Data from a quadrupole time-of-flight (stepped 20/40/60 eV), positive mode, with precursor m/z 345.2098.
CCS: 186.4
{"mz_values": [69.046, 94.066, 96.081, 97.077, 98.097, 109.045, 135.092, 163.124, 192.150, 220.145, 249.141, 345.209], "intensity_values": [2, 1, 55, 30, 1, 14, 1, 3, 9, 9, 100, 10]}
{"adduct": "[M+H]+", "formula": "C19H25FN4O", "groups": "amide; tertiary amine; benzene ring; piperidine; imidazole; aryl fluoride", "name": "2-[2-(1-ethyl-1H-imidazol-2-yl)piperidin-1-yl]-N-[(4-fluorophenyl)methyl]acetamide", "smiles": "CCn1ccnc1C1CCCCN1CC(=O)NCc1ccc(F)cc1"}
